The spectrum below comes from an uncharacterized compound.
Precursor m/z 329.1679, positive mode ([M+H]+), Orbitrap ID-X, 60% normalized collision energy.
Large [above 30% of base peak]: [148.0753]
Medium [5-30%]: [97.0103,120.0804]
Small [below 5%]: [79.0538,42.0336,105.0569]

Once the [M+H]+ adduct is accounted for, M = 329.1679 - 1.0073 = 328.1606 Da.
Accurate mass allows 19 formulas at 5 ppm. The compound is C19H24N2OS (-0.9 ppm, 9 rings plus double bonds).
Product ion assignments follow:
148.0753 C9H10NO+, loss of C10H15NS
120.0804 C8H10N+, loss of C11H15NOS
97.0103 C5H5S+, loss of C14H20N2O
Interpreted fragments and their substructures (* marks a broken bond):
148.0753 *C(=O)c1ccc(N(C)C)cc1
120.0804 *c1ccc(N(C)C)cc1
All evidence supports C19H24N2OS with the connectivity CN(C)c1ccc(C(=O)NCC2(c3cccs3)CCCC2)cc1.
